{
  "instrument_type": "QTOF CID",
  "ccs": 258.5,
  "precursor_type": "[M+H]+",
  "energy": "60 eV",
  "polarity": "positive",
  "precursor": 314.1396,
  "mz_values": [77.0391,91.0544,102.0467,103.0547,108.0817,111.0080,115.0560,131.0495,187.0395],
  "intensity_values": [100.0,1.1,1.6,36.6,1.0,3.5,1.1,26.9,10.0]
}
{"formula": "C18H19NO4", "smiles": "O=C(c1ccc(Oc2ccccc2)o1)N1CCC(O)(C2CC2)C1", "name": "3-cyclopropyl-1-(5-phenoxyfuran-2-carbonyl)pyrrolidin-3-ol"}
